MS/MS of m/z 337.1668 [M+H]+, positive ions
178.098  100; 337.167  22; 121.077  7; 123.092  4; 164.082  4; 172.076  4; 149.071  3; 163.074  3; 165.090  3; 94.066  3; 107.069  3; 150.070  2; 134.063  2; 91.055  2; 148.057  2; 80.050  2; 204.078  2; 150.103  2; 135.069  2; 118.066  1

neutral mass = 336.1586
formula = C19H20N4O2
fragments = 178.098 C9H12N3O+, 172.076 C11H10NO+, 164.082 C8H10N3O+, 123.092 C7H11N2+, 121.077 C7H9N2+
rdbe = 12
smiles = Cc1ccc(-c2cc(CN3CCc4nn(C)c(=O)cc4C3)on2)cc1
name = 2-methyl-6-{[3-(4-methylphenyl)-1,2-oxazol-5-yl]methyl}-2H,3H,5H,6H,7H,8H-pyrido[4,3-c]pyridazin-3-one
instrument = Bruker timsTOF Pro 2
collision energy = 20/40/60 eV combined
ccs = 174.6
